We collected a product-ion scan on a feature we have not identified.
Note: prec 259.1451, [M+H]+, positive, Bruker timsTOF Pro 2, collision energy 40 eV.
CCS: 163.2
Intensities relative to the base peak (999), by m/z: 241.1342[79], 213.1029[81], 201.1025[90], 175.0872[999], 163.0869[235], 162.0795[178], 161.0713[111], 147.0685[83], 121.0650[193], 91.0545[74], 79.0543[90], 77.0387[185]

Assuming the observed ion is [M+H]+, M is 259.1451 - 1.0073 = 258.1378 Da.
For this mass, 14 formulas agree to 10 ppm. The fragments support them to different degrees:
C15H18N2O2 +3.9 ppm, 100%
C10H19ClN6 +7.2 ppm, 97%
C8H15FN8O +9.8 ppm, 100%
Result: C15H18N2O2 (+3.9 ppm, RDBE 8). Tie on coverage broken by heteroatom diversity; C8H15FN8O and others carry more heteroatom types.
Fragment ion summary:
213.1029 C13H13N2O+, loss of C2H6O
201.1025 C12H13N2O+, loss of C3H6O
175.0872 C10H11N2O+, loss of C5H8O
163.0869 C9H11N2O+, loss of C6H8O
162.0795 C9H10N2O+, loss of C6H9O
161.0713 C9H9N2O+, loss of C6H10O
147.0685 C9H9NO+, loss of C6H10NO
79.0543 C6H7+, loss of C9H12N2O2
77.0387 C6H5+, loss of C9H14N2O2; phenyl
Bond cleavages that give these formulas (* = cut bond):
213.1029 *N(CC1(*)CC1)c1nc2cc(C)cc(C)c2o1
163.0869 *N(*)c1nc2cc(C)cc(C)c2o1
162.0795 *N(*)c1nc2cc(C)cc(C)c2o1
161.0713 *N(*)c1nc2cc(C)cc(C)c2o1
We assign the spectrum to 5-(5,7-dimethyl-1,3-benzoxazol-2-yl)-5-azaspiro[2.4]heptan-7-ol, formula C15H18N2O2, SMILES Cc1cc(C)c2oc(N3CC(O)C4(CC4)C3)nc2c1.
The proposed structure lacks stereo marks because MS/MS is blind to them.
